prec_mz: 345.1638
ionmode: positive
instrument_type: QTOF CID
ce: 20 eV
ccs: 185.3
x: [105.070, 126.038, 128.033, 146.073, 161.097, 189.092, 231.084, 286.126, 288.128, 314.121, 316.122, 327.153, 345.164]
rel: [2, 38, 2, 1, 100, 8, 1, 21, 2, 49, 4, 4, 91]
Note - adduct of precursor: [M+H]+
Formula: C19H24N2O2S
SMILES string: CCc1nc(CN(C)C(=O)C2(c3ccc(C)c(OC)c3)CC2)cs1
